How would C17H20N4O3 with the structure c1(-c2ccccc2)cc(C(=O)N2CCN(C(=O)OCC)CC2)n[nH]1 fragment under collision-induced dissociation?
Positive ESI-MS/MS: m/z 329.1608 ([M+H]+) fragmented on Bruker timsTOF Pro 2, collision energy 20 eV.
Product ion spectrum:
LARGE (above 30% of base peak): 171.0560, 329.1619. MEDIUM (5-30%): 159.1134, 283.1195. SMALL (below 5%): 113.0716, 257.1405.
